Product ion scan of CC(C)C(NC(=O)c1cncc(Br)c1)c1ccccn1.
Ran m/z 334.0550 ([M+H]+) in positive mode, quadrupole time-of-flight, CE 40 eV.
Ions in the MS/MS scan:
92.0503 : 12.7
93.0577 : 25.2
106.0654 : 7.5
118.0659 : 15.1
119.0738 : 14.8
134.0972 : 100.0
